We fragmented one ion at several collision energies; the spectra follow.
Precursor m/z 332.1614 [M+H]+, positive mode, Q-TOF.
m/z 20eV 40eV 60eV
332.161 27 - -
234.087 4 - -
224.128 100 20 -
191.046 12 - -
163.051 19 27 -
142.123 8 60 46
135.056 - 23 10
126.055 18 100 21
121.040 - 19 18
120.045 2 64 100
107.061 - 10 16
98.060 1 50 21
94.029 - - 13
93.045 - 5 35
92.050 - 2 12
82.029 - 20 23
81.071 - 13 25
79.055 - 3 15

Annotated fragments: 191.046 C9H7N2O3+, 163.051 C8H7N2O2+, 142.123 C8H16NO+, 135.056 C7H7N2O+, 126.055 C6H8NO2+, 121.040 C6H5N2O+, 120.045 C7H6NO+, 107.061 C6H7N2+
Candidate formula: C17H21N3O4
Structure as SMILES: O=C(CCc1nc(-c2ccco2)no1)N1CCOC2CCCCC21
Compound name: 3-[3-(furan-2-yl)-1,2,4-oxadiazol-5-yl]-1-(octahydro-2H-1,4-benzoxazin-4-yl)propan-1-one
